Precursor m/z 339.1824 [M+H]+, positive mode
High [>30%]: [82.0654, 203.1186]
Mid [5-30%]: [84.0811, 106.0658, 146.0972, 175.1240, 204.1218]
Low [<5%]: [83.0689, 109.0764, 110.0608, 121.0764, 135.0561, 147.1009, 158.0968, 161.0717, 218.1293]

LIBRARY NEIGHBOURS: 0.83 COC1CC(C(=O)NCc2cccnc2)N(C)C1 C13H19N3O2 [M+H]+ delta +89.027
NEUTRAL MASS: 338.1743
CANDIDATE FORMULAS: C16H23FN4O3 (-0.9 ppm), C19H22N4O2 (+2.5 ppm), C16H26N4O2S (-7.5 ppm), C16H23F5N2 (-8.9 ppm); 38 CHNOPSFCl formulas within 10 ppm
FORMULA: C19H22N4O2
SMILES: Cc1cccc(NC(=O)C2CCCN2CC(=O)Nc2ccccc2)n1
NAME: (2S)-N-(6-methylpyridin-2-yl)-1-[(phenylcarbamoyl)methyl]pyrrolidine-2-carboxamide
INSTRUMENT: Bruker timsTOF Pro 2
COLLISION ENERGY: 40 eV
CCS: 185.3
